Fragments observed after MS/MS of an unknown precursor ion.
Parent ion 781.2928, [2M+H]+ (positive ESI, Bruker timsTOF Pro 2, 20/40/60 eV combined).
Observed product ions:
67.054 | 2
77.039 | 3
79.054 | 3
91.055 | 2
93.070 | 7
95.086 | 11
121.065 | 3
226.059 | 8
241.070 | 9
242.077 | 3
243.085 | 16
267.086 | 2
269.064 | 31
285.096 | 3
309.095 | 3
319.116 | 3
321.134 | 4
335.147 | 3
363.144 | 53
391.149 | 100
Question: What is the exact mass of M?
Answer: 390.1416
Question: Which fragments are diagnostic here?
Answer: 77.039 = phenyl
Question: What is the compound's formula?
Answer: C18H17F3N6O
Question: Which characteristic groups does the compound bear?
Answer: amide, benzene ring, trifluoromethyl, alkyne
Question: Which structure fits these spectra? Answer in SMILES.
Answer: C#CCCC1(CCC(=O)Nc2cc(-c3n[nH]c(C)n3)cc(C(F)(F)F)c2)N=N1
